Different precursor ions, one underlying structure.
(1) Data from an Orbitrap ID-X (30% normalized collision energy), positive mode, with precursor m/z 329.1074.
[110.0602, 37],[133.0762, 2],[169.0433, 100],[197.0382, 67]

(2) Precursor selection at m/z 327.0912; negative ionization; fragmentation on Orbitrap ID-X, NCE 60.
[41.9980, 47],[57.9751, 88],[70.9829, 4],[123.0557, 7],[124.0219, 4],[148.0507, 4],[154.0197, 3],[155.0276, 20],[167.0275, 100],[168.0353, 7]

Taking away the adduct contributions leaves 328.1001 from 329.1074 as [M+H]+; 328.0985 from 327.0912 as [M-H]-.
Assigned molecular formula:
C16H16N4O2S
Assign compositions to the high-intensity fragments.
from the [M+H]+ precursor, 169.0433 C7H9N2OS+
Can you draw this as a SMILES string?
Cc1ccc(-c2noc(CSc3nc(=O)c(C)c(C)[nH]3)n2)cc1
